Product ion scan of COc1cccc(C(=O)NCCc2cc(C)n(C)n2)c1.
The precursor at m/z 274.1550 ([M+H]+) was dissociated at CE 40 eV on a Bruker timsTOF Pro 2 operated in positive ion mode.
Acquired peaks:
135.045 100
123.092 41
107.050 84
92.026 19
79.055 5
77.039 46
